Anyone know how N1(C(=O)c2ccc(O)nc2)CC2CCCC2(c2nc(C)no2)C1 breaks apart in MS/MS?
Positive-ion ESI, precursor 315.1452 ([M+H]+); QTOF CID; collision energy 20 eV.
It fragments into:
122.024 819
194.129 999
315.146 872
Collision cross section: 171.0
